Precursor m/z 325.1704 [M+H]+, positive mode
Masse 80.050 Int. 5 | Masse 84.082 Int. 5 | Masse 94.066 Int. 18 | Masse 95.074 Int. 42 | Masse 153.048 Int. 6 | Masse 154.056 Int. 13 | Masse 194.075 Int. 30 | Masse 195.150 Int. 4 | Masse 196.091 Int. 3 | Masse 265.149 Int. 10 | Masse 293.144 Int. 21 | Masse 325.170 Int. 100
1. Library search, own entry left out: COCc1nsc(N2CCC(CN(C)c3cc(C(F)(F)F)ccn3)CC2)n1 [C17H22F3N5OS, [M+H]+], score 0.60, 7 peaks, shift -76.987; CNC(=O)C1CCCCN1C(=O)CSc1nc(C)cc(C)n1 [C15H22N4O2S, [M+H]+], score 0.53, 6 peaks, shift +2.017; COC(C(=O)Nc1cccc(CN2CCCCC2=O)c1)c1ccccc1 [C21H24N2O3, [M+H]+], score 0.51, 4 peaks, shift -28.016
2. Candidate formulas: C13H29N2O3PS (-1.6 ppm), C16H30Cl2O2 (+2.6 ppm), C15H24N4O2S (+3.5 ppm); 31 CHNOPSFCl formulas within 10 ppm
3. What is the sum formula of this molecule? C15H24N4O2S
4. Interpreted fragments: 293.144 C14H21N4OS+, 194.075 C9H12N3S+, 154.056 C7H10N2S+, 95.074 C6H9N+, 94.066 C6H8N+
5. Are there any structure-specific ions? 84.082 = tetrahydropyridinium (piperidine type)
6. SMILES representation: C1CCC(=O)N(CC2CCN(c3nc(COC)ns3)CC2)C1
7. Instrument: Bruker timsTOF Pro 2
8. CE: stepped 20/40/60 eV
